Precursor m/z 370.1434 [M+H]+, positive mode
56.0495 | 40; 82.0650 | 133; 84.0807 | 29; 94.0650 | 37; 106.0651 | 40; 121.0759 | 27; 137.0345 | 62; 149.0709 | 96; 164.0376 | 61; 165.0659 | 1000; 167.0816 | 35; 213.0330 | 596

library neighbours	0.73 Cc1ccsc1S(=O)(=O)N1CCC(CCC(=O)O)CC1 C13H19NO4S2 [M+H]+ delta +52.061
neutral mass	369.1358
formula	C16H23N3O5S
fragments	213.0330 C8H9N2O3S+, 164.0376 C5H10NO3S+, 149.0709 C8H9N2O+, 106.0651 C7H8N+, 94.0650 C6H8N+, 82.0650 C5H8N+, 56.0495 C3H6N+
smiles	CCOC(=O)C1CCN(S(=O)(=O)c2cc3n(c2)CCCNC3=O)CC1
name	ETHYL 1-({1-OXO-1H,2H,3H,4H,5H-PYRROLO[1,2-A][1,4]DIAZEPIN-8-YL}SULFONYL)PIPERIDINE-4-CARBOXYLATE
instrument	Orbitrap ID-X
collision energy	60% (normalized)
